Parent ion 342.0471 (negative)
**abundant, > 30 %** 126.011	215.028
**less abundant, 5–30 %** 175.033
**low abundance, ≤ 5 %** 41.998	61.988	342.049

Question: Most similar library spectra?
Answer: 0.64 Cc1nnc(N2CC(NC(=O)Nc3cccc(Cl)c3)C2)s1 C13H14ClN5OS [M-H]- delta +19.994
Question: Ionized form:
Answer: [M-H]-
Question: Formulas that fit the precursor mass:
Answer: C7H18Cl2F2N5O2P (+0.2 ppm), C23H6FN3 (-0.6 ppm), C17H14ClN3OS (-0.7 ppm); 49 CHNOPSFCl formulas within 5 ppm
Question: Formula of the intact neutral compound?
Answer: C17H14ClN3OS
Question: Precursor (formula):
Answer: C17H13ClN3OS-
Question: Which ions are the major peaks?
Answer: 215.028 C11H7N2OS-, 126.011 C6H5ClN-, 41.998 CNO-
Question: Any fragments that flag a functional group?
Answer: 41.998 = cyanate
Question: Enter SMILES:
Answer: O=C(NCc1ccnc(-c2cccs2)c1)Nc1ccccc1Cl
Question: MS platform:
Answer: Orbitrap ID-X
Question: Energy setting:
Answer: 20% (normalized)
